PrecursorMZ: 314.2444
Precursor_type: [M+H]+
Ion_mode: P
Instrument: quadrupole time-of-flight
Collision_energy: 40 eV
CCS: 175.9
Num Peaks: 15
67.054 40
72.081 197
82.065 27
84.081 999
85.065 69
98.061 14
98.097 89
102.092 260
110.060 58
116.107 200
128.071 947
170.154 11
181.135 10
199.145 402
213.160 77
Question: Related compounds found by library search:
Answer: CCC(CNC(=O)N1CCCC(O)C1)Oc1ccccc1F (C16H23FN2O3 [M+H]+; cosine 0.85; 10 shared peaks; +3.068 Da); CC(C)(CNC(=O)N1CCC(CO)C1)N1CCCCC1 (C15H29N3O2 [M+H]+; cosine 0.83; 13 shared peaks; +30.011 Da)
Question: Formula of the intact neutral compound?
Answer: C16H31N3O3
Question: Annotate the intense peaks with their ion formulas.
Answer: 213.160 C11H21N2O2+; 199.145 C10H19N2O2+; 128.071 C6H10NO2+; 116.107 C6H14NO+; 102.092 C5H12NO+; 98.097 C6H12N+; 84.081 C5H10N+; 72.081 C4H10N+
Question: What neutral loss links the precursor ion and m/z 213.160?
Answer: C5H11NO
Question: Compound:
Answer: N-[2-(2,6-dimethylmorpholin-4-yl)-2-methylpropyl]-3-hydroxypiperidine-1-carboxamide
Question: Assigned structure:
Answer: CC1CN(C(C)(C)CNC(=O)N2CCCC(O)C2)CC(C)O1
